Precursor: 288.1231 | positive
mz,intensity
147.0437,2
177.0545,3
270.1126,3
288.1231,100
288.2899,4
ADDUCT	[M+H]+
NEUTRAL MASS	287.1158
FORMULA	C16H17NO4
NEUTRAL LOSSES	H2O (water) to 270.1126
GROUPS	alcohol, tertiary amine, benzene ring
SMILES	OC1C=C2CCN3Cc4cc5c(cc4C(C1O)C23)OCO5
NAME	lycorine
REPORTED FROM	Crinum asiaticum, Sternbergia lutea, Pancratium maritimum, Hippeastrum puniceum and others
INSTRUMENT	Orbitrap ID-X
COLLISION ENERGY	NCE 20%
